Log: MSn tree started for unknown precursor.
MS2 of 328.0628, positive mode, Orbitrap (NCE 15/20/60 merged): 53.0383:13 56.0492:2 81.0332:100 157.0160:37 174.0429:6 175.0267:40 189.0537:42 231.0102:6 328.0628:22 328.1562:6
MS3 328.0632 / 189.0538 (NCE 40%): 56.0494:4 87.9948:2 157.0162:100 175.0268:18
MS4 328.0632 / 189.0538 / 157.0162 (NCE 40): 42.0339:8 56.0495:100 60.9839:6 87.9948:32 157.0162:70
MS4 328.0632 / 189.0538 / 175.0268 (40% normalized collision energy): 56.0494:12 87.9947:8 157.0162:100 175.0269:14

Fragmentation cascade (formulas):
C12H15ClN5O2S+, minus C6H5NOS gives C6H10ClN4O+, minus H4N2 gives C6H6ClN2O+
ADDUCT: [M+H]+
FORMULA: C12H14ClN5O2S
SMILES: C(NC(=S)NNC(=O)c1nn(C)c(C)c1Cl)c1ccco1
